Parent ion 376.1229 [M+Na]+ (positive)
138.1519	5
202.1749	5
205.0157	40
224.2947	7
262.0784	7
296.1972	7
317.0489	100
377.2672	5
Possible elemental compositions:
C11H20FN5O7 (-2.8 ppm), C15H20FN5O2S (+4.3 ppm), C9H20ClF4N7O (-4.9 ppm); 65 CHNOPSFCl formulas within 10 ppm
Q: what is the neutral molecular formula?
C15H20FN5O2S
Peak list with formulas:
317.0489 C12H11FN4NaO2S+
Predicted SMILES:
CCN(C)S(=O)(=O)NC1CCc2nnc(-c3ccc(F)cc3)n2C1
Instrument:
Bruker timsTOF Pro 2
CE:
40 eV
CCS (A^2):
187.3
